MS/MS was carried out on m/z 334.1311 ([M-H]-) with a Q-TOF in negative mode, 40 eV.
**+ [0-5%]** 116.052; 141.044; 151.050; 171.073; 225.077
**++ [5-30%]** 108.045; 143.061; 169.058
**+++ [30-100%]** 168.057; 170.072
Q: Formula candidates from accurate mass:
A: C18H17N5O2 (+0.5 ppm), C15H21ClF3N3 (+2.3 ppm), C14H26Cl2F3N (-3.2 ppm), C16H16F3N5 (+7.7 ppm); 48 CHNOPSFCl formulas within 10 ppm
Q: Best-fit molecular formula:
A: C18H17N5O2
Q: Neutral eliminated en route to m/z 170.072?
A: C8H8N2O2
Q: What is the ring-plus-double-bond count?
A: 13
Q: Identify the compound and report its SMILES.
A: O=C(c1cnc(C2CC2)o1)N1CCc2nc[nH]c2C1c1cccnc1
